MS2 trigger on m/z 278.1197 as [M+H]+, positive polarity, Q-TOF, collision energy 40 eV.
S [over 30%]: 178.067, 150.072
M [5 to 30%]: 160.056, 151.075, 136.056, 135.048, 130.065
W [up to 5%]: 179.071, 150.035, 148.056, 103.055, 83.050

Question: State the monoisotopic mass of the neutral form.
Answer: 277.1114
Question: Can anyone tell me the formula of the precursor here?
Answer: C15H17FNO3+
Question: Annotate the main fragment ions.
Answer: 178.067 C10H9FNO+; 160.056 C10H7FN+; 150.072 C9H9FN+; 136.056 C8H7FN+; 135.048 C8H6FN+; 130.065 C9H8N+
Question: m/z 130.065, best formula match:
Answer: C9H8N+
Question: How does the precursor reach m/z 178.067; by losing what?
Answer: C5H8O2
Question: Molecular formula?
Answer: C15H16FNO3
Question: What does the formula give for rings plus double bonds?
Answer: 8
Question: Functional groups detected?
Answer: carboxylic acid, amide, benzene ring, aryl fluoride
Question: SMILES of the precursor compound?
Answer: O=C(O)C1Cc2cc(F)ccc2N(C(=O)C2CCC2)C1
